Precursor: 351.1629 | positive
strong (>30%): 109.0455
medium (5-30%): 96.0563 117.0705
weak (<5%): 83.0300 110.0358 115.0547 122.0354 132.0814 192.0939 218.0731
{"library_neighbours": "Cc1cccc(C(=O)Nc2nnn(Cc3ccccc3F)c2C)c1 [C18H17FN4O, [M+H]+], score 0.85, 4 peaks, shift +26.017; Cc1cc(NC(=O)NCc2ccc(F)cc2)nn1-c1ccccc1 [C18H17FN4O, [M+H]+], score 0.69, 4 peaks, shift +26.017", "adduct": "[M+H]+", "neutral_mass": "350.1543", "candidate_formulas": "C20H19FN4O (+3.8 ppm), C18H29Cl2FO (-6.6 ppm), C19H23FO5 (+7.6 ppm); 60 CHNOPSFCl formulas within 10 ppm", "formula": "C20H19FN4O", "fragments": "192.0939 C10H11FN3+; 109.0455 C7H6F+", "smiles": "O=C(Nc1ccnn1Cc1ccc(F)cc1)NC1Cc2ccccc2C1", "name": "1-(2,3-dihydro-1H-inden-2-yl)-3-{1-[(4-fluorophenyl)methyl]-1H-pyrazol-5-yl}urea", "instrument": "Bruker timsTOF Pro 2", "collision_energy": "40 eV", "ccs": "188.6"}
